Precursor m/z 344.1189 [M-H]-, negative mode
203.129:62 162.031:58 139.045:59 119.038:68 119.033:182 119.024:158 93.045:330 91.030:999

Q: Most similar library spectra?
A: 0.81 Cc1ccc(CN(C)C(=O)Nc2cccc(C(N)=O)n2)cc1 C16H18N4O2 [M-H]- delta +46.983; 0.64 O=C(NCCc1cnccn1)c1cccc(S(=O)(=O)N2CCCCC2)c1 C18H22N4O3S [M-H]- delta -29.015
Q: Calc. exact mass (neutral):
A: 345.1259
Q: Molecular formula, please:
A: C16H19N5O2S
Q: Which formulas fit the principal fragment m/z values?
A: 119.024 C6H3N2O-, 93.045 C5H5N2-, 91.030 C5H3N2-
Q: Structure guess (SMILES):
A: NC(=O)c1cccc(NC(=O)N2CCN(Cc3ccsc3)CC2)n1
Q: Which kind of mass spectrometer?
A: Bruker timsTOF Pro 2
Q: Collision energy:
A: 60 eV
Q: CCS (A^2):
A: 191.8
